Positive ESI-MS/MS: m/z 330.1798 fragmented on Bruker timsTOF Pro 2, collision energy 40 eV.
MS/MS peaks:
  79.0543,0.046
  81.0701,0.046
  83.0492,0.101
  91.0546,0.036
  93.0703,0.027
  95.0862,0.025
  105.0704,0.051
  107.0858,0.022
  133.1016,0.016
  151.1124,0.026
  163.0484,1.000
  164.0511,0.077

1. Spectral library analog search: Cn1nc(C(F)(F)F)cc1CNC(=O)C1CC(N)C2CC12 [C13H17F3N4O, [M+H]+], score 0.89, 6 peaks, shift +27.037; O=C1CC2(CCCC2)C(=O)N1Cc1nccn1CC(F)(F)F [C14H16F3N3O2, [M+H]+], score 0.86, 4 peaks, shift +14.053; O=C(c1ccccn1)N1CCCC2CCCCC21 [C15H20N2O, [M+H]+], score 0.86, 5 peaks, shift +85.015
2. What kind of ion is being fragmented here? [M+H]+
3. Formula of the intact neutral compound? C16H22F3N3O
4. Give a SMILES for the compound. C(F)(F)(F)c1nn(C)cc1CNC1C2CCOC2C12CCCC2
